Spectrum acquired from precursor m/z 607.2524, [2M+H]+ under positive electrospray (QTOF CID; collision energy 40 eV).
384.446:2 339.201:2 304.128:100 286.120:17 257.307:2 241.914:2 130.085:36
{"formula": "C15H17N3O4", "smiles": "O=C(O)C1CCCN(C(=O)Cn2c(=O)[nH]c3ccccc32)C1", "name": "1-[2-(2-oxo-2,3-dihydro-1H-1,3-benzodiazol-1-yl)acetyl]piperidine-3-carboxylic acid"}
